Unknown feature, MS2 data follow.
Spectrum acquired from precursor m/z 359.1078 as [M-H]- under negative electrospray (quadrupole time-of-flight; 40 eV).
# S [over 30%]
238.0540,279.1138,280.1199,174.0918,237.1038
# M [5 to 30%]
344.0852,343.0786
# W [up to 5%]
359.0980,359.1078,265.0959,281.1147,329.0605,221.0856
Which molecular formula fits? C18H20N2O4S
Proposed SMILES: COc1ccccc1NS(=O)(=O)c1ccc2c(c1)CC(C)N2C(C)=O
